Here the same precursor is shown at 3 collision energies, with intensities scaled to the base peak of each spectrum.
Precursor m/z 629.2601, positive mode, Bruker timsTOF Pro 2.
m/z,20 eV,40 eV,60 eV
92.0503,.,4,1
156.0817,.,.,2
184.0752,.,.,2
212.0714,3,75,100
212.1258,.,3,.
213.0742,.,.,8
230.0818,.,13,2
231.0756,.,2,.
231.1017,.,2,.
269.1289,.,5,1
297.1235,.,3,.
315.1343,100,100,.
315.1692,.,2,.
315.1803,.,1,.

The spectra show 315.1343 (C17H19N2O4+) as the strongest signal at low energy, with 212.0714 (C13H10NO2+) taking its place at high energy.
adduct	[2M+H]+
fragments	315.1343 C17H19N2O4+, 212.0714 C13H10NO2+
formula	C17H18N2O4
smiles	CCC(NC(=O)c1cccc(OCc2cccnc2)c1)C(=O)O
name	2-({3-[(pyridin-3-yl)methoxy]phenyl}formamido)butanoic acid
